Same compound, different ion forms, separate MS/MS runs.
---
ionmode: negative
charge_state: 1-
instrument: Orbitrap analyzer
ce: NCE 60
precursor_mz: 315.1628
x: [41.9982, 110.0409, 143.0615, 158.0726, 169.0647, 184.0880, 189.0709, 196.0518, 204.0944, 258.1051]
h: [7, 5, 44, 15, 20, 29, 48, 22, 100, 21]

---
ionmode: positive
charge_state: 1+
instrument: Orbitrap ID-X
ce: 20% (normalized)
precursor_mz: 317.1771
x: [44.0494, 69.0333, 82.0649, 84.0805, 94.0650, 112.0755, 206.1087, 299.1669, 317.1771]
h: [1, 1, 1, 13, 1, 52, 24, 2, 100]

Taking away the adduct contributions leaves 316.1701 from 315.1628 as [M-H]-, 316.1698 from 317.1771 as [M+H]+.
1. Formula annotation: C17H21FN4O
2. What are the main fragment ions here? from the [M-H]- precursor, 258.1051 C14H13FN3O-; 204.0944 C11H11FN3-; 196.0518 C11H6N3O-; 184.0880 C11H10N3-; 169.0647 C10H7N3-
3. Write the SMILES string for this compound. Cc1cc(C)n(-c2ccc(NC(=O)C3CCN(C)C3)cc2F)n1
